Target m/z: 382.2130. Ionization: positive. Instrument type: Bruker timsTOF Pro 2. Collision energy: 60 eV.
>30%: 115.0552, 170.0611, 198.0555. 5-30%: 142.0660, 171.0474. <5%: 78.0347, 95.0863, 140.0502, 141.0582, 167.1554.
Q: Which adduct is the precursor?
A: [M+H]+
Q: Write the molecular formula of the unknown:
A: C22H27N3O3
Q: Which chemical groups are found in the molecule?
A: amide; benzene ring; pyridine
Q: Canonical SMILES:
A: CNC(=O)CC1(CNC(=O)c2ccccc2Oc2cccnc2)CCCCC1
